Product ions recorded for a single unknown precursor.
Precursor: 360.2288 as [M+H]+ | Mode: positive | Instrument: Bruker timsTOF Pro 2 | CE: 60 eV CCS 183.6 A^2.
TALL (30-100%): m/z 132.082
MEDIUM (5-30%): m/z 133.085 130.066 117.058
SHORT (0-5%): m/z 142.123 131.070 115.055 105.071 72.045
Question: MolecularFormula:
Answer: C20H29N3O3
Question: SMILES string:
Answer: CC(=O)N1Cc2ccccc2CC1C(=O)NCCN1CCOC(C)(C)C1
